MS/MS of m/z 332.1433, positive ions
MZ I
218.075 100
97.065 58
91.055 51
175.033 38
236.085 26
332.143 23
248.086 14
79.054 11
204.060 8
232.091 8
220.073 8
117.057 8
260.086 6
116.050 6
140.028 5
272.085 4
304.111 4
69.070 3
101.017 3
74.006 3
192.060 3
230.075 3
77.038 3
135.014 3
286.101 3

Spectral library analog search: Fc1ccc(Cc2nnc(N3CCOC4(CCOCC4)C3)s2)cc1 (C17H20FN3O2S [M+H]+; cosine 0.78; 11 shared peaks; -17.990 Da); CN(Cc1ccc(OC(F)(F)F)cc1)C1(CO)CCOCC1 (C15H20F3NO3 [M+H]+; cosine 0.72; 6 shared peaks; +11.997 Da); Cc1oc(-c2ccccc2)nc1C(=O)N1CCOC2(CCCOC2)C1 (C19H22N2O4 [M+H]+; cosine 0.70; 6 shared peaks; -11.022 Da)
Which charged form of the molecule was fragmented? [M+H]+
So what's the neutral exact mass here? 331.1354
Proposed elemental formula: C17H21N3O2S
Can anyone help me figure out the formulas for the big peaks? 248.086 C12H14N3OS+; 236.085 C11H14N3OS+; 218.075 C11H12N3S+; 204.060 C10H10N3S+; 175.033 C9H7N2S+; 97.065 C6H9O+; 91.055 C7H7+; 79.054 C6H7+
Can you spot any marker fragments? 91.055 = benzyl/tropylium
Equivalents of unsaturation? 9
Which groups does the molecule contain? benzene ring, morpholine
Structural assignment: c1ccc(Cc2nnc(N3CCOC(C4CCCO4)C3)s2)cc1
Which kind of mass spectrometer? Bruker timsTOF Pro 2
Energy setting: 40 eV
Collision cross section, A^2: 176.5
